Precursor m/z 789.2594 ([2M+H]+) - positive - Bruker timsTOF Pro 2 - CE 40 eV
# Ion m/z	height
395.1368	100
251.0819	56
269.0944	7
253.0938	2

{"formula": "C20H18N4O5", "smiles": "c1(-n2cc(C(=O)OCC(=O)N3CCNC3=O)c(-c3ccc(C)o3)n2)ccccc1"}
